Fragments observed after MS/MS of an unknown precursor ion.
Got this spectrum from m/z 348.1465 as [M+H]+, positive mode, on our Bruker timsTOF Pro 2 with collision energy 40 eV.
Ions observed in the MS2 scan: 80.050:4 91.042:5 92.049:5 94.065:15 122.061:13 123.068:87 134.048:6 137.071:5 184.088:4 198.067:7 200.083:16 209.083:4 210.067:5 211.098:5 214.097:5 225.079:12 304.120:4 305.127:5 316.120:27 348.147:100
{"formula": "C19H17N5O2", "smiles": "COc1cc(Cn2cnc3c(cnn3-c3ccccc3C)c2=O)ccn1", "name": "5-[(2-methoxypyridin-4-yl)methyl]-1-(2-methylphenyl)-1H,4H,5H-pyrazolo[3,4-d]pyrimidin-4-one"}
